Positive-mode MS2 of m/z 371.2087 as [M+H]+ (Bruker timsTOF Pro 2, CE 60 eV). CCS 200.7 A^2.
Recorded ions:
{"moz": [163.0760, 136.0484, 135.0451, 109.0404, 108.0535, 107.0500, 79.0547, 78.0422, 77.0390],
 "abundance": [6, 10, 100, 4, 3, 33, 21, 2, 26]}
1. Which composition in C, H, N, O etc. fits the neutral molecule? C20H26N4O3
2. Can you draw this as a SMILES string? O(CC)c1ccc(C(=O)N2CCC(NC(=O)c3cnn(C)c3)CC2)cc1C
3. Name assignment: N-[1-(4-ethoxy-3-methylbenzoyl)piperidin-4-yl]-1-methyl-1H-pyrazole-4-carboxamide
